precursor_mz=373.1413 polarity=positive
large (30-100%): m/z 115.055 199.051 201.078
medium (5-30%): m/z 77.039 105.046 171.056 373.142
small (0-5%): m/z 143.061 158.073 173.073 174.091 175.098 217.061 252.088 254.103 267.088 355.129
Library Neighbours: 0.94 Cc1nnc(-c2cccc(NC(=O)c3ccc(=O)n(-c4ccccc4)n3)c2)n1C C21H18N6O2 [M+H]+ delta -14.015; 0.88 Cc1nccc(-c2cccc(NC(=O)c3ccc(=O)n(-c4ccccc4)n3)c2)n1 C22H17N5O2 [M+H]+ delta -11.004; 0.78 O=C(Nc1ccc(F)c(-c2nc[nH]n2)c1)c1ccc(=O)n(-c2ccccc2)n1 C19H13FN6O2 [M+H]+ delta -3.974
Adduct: [M+H]+
Candidate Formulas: C10H25N6O5PS (-1.2 ppm), C20H16N6O2 (+1.5 ppm), C17H17FN6O3 (-1.6 ppm), C9H19ClF2N10O2 (-2.4 ppm); 107 CHNOPSFCl formulas within 10 ppm
Formula: C20H16N6O2
Fragments: 201.078 C10H9N4O+; 199.051 C11H7N2O2+; 77.039 C6H5+
Diagnostic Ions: 77.039 = phenyl
Name: N-[3-(4-methyl-4H-1,2,4-triazol-3-yl)phenyl]-6-oxo-1-phenyl-1,6-dihydropyridazine-3-carboxamide
Smiles: Cn1cnnc1-c1cccc(NC(=O)c2ccc(=O)n(-c3ccccc3)n2)c1
Instrument: Bruker timsTOF Pro 2
Collision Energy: 40 eV
Ccs: 200.3
